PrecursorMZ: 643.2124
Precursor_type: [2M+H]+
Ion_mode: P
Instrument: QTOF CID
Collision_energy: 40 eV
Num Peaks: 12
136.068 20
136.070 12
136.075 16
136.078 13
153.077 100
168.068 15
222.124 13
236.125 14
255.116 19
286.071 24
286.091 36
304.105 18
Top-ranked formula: C16H19NO4S. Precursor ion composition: C32H39N2O8S2+. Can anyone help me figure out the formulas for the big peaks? 286.091 C16H16NO2S+, 136.075 C8H10NO+. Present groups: alcohol, aniline nitrogen, sulfonamide, benzene ring. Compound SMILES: CCc1cccc(S(=O)(=O)Nc2cc(CO)cc(CO)c2)c1.
